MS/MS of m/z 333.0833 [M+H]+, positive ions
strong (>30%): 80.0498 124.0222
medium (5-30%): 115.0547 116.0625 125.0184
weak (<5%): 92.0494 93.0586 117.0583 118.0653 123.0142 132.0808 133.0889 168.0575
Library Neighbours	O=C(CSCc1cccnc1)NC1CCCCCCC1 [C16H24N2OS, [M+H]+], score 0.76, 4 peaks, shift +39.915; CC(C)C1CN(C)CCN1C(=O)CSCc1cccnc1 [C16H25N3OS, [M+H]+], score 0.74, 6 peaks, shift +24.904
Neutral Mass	332.0750
Formula	C17H17ClN2OS
Precursor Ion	C17H18ClN2OS+
Smiles	O=C(CSCc1ccncc1)NC1CC1c1ccccc1Cl
Instrument	Bruker timsTOF Pro 2
Collision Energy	60 eV
Ccs	168.3
